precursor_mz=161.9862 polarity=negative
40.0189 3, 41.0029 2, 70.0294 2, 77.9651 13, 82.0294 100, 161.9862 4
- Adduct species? [M-H]-
- Exact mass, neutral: 162.9939
- Which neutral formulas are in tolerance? C7H2ClN3 (-1.5 ppm), C4H5NO4S (-2.8 ppm)
- Which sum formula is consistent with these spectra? C4H5NO4S
- Ion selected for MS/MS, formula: C4H4NO4S-
- Peak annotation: 82.0294 C4H4NO-; 77.9651 NO2S-; 40.0189 C2H2N-
- What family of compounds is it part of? Organic acids and derivatives / Organic sulfuric acids and derivatives
- Predicted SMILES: CC1=CC(=O)NS(=O)(=O)O1
- What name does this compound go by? Acesulfame
- MS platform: Orbitrap ID-X
- Energy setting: NCE 30
